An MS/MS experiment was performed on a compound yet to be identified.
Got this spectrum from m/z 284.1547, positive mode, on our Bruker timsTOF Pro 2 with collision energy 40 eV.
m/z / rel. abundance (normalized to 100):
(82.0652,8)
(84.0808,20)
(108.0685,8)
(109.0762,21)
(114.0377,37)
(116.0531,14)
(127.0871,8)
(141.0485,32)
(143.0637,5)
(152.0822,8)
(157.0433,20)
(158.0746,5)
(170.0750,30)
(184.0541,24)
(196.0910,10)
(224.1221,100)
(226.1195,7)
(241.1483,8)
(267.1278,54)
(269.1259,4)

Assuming [M+H]+, subtracting the adduct gives 284.1547 - 1.0073 = 283.1474 Da for the neutral.
Tolerance 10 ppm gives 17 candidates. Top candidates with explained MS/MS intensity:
C12H21N5OS +2.6 ppm, 97%
C11H23ClFN3O2 +4.0 ppm, 70%
C10H23FN3O3P +4.7 ppm, 78%
Fragment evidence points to C12H21N5OS; deviation +2.6 ppm, 5 rings plus double bonds.
Peak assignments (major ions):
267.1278 C12H19N4OS+, loss of ammonia (H3N)
224.1221 C11H18N3S+, loss of CH4N2O
170.0750 C7H12N3S+, loss of C5H10N2O
141.0485 C6H9N2S+, loss of C6H13N3O
109.0762 C6H9N2+, loss of C6H13N3OS
Which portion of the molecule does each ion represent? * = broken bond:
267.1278 *C(=O)N1CCCC(Nc2nc(C(C)(C)C)ns2)C1
224.1221 *CCCC(C*)Nc1nc(C(C)(C)C)ns1
170.0750 *C(*)Nc1nc(C(C)(C)C)ns1
141.0485 *c1nc(C(C)(C)C)ns1
The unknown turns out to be 3-[(3-tert-butyl-1,2,4-thiadiazol-5-yl)amino]piperidine-1-carboxamide; its formula is C12H21N5OS and its SMILES is CC(C)(C)c1nsc(NC2CCCN(C(N)=O)C2)n1.
